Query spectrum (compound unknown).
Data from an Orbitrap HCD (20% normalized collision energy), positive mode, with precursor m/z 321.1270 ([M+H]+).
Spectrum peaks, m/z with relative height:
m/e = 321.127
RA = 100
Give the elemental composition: C14H14F2N6O. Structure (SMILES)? c12cnn(C)c1nc(Nc1ccc(F)c(F)c1)nc2NCCO.
